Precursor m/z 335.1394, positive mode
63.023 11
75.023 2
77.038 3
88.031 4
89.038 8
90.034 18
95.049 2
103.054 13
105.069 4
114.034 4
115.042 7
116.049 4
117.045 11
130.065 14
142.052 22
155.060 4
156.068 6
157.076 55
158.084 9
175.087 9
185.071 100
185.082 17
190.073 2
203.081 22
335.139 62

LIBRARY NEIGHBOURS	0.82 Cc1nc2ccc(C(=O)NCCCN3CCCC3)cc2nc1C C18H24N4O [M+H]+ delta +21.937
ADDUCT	[M+H]+
FORMULA	C20H18N2O3
FRAGMENTS	203.081 C11H11N2O2+; 185.071 C11H9N2O+; 157.076 C10H9N2+; 142.052 C9H6N2+; 103.054 C8H7+
SMILES	Cc1ccc(C(=O)COC(=O)c2ccc3nc(C)c(C)nc3c2)cc1
INSTRUMENT	Orbitrap ID-X, MSn scans merged into one pseudo-MS2
COLLISION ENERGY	NCE 20/40/45/60 merged
